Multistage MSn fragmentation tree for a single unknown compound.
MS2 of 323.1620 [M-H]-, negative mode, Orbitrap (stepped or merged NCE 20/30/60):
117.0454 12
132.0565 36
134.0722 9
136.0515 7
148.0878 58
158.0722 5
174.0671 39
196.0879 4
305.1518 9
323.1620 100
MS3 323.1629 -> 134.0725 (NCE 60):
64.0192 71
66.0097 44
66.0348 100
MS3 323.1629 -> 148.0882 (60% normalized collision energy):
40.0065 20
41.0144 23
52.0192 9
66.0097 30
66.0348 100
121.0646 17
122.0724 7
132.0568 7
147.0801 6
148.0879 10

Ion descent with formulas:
C17H19N6O- -(C10H11N3O)-> C7H8N3-
C17H19N6O- -(C9H9N3O)-> C8H10N3-
FORMULA: C17H20N6O
SMILES: Cc1cc(NCC2CCC(c3nc(C4CC4)n[nH]3)O2)c(C#N)cn1
NAME: 4-({[(2R,5S)-5-(3-cyclopropyl-1H-1,2,4-triazol-5-yl)oxolan-2-yl]methyl}amino)-6-methylpyridine-3-carbonitrile
